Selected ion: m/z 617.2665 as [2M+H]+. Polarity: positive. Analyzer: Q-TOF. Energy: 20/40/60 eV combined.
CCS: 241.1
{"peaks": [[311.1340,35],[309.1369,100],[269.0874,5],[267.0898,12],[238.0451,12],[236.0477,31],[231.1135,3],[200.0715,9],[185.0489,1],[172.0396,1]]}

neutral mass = 308.1292
formula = C16H21ClN2O2
groups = amide, benzene ring, aryl chloride
smiles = CC(C)N(C)C(=O)c1ccc(Cl)c(NC(=O)C2CCC2)c1
